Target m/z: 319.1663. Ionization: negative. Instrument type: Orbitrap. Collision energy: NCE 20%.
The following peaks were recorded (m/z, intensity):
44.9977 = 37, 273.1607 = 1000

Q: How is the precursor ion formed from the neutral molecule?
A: [M+HCOO]-
Q: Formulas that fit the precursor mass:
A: C16H22N2O2 (-0.1 ppm), C9H22N8S (-2.6 ppm), C11H23ClN6 (+3.0 ppm), C13H23FN2O3 (-4.3 ppm), C11H22F4N2O (+4.6 ppm)
Q: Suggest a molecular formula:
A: C16H22N2O2
Q: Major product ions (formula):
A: 273.1607 C16H21N2O2-
Q: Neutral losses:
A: CH2O2 (formic acid from the adduct) to 273.1607
Q: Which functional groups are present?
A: amide; lactam; benzene ring
Q: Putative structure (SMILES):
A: c1cc(NC(=O)C2(C)CCC(=O)NC2)cc(CC)c1C
